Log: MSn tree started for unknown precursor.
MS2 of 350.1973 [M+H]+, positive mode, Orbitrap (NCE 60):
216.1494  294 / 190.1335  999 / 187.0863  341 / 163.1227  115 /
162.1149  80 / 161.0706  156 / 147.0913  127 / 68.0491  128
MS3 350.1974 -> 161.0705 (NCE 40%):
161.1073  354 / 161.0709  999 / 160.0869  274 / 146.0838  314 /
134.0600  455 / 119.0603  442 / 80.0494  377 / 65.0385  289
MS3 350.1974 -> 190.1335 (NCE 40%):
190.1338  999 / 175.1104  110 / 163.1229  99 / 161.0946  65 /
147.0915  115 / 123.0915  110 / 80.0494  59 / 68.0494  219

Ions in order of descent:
C20H24N5O+ -(C11H15N3)-> C9H9N2O+
C20H24N5O+ -(C9H8N2O)-> C11H16N3+
Q: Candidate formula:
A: C20H23N5O
Q: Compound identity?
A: 2-[4-(2-cyclopropyl-6-ethylpyrimidin-4-yl)piperazin-1-yl]-1,3-benzoxazole
Q: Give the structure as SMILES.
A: c12ccccc1nc(N1CCN(c3cc(CC)nc(C4CC4)n3)CC1)o2
